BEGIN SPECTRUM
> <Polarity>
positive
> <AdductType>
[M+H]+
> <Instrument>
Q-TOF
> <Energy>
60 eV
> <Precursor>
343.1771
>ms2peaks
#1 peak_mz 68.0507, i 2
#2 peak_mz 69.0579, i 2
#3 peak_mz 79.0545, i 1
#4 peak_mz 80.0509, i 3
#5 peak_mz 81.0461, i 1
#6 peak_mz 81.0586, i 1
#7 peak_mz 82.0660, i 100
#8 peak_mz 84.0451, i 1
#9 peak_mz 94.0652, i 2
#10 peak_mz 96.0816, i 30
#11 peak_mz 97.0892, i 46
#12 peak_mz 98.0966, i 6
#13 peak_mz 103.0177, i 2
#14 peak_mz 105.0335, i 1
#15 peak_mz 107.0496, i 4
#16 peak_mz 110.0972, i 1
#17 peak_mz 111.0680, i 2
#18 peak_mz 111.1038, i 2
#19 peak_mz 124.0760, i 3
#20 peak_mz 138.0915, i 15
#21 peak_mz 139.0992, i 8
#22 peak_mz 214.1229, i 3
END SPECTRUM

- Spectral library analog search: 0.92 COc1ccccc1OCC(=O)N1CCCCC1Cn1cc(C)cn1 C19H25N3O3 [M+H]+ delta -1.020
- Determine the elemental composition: C18H22N4O3
- Major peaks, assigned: 138.0915 C8H12NO+, 98.0966 C6H12N+, 97.0892 C6H11N+, 96.0816 C6H10N+, 82.0660 C5H8N+
- Structure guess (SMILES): NC(=O)c1ccc(OCC(=O)N2CCCCC2Cn2cccn2)cc1
